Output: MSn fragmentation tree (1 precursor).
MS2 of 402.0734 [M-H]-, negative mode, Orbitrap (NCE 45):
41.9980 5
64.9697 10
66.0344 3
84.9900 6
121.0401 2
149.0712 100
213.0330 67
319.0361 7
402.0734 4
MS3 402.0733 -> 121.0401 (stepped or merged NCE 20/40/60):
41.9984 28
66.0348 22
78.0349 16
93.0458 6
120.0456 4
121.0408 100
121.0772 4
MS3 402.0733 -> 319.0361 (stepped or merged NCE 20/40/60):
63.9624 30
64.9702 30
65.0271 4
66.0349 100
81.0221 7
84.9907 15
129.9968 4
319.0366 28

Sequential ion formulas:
C16H15F3N3O4S- -(C10H10F3NO3S)-> C6H5N2O-
C16H15F3N3O4S- -(CH6FNO2)-> C15H9F2N2O2S-
{"formula": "C16H16F3N3O4S", "smiles": "O=C1NCCCn2cc(S(=O)(=O)NCc3ccc(OC(F)(F)F)cc3)cc21", "name": "1-OXO-N-{[4-(TRIFLUOROMETHOXY)PHENYL]METHYL}-1H,2H,3H,4H,5H-PYRROLO[1,2-A][1,4]DIAZEPINE-8-SULFONAMIDE"}
